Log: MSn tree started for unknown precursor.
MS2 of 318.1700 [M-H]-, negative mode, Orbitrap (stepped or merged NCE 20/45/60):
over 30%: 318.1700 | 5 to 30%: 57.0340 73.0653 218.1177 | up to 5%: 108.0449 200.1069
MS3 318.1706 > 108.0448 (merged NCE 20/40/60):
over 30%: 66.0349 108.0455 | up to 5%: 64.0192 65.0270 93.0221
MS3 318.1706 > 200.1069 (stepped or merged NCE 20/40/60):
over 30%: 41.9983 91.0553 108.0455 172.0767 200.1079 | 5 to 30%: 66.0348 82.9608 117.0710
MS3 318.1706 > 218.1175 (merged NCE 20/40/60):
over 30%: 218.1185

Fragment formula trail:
C18H24NO4- -(C12H18O3)-> C6H6NO-
C18H24NO4- -(C5H10O3)-> C13H14NO-
C18H24NO4- -(C5H8O2)-> C13H16NO2-
1. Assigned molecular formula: C18H25NO4
2. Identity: 4-Benzyl-1-(tert-butoxycarbonyl)piperidine-4-carboxylic acid
3. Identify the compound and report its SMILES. CC(C)(C)OC(=O)N1CCC(Cc2ccccc2)(C(=O)O)CC1
